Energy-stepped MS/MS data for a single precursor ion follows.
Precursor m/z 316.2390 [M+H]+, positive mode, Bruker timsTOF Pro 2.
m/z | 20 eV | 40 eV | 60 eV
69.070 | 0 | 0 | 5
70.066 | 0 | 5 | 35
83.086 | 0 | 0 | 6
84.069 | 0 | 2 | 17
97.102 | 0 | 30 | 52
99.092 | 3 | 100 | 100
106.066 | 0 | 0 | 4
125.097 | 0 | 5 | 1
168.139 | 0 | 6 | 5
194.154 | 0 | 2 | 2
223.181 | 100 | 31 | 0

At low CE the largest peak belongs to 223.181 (C13H23N2O+); by high CE, 99.092 (C5H11N2+) is largest.
Q: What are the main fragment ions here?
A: 223.181 C13H23N2O+, 99.092 C5H11N2+, 97.102 C7H13+, 84.069 C4H8N2+, 70.066 C4H8N+
Q: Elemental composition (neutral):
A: C19H29N3O
Q: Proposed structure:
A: O=C(CC1CCCCC1)N1CCN(CCc2ccncc2)CC1
Q: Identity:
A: 2-cyclohexyl-1-{4-[2-(pyridin-4-yl)ethyl]piperazin-1-yl}ethan-1-one
